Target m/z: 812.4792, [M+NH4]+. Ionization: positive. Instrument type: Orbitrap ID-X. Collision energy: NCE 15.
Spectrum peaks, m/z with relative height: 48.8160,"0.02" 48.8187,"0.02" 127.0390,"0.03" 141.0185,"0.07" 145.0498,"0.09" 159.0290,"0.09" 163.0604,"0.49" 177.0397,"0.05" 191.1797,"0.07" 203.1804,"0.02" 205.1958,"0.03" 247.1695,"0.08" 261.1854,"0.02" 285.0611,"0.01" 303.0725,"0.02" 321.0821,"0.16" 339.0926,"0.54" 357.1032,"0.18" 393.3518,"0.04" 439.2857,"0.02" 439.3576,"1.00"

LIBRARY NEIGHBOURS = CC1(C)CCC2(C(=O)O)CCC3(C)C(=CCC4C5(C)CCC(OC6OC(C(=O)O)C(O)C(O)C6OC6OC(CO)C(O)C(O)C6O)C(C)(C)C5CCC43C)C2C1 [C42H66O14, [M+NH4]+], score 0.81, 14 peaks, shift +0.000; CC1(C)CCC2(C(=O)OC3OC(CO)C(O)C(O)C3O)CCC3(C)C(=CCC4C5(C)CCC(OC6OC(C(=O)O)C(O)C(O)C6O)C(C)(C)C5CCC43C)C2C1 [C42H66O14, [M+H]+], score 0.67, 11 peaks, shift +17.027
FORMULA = C42H66O14
PRECURSOR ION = C42H70NO14+
FRAGMENTS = 439.3576 C30H47O2+, 357.1032 C12H21O12+, 339.0926 C12H19O11+, 321.0821 C12H17O10+, 163.0604 C6H11O5+
CLASS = Lipids and lipid-like molecules > Prenol lipids > Terpene glycosides
NP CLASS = Terpenoids; Triterpenoids; Oleanane triterpenoids
SMILES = CC1(C)CCC2(C(=O)O)CCC3(C)C(=CCC4C5(C)CCC(OC6OC(C(=O)O)C(O)C(OC7OC(CO)C(O)C(O)C7O)C6O)C(C)(C)C5CCC43C)C2C1
NAME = Calenduloside G
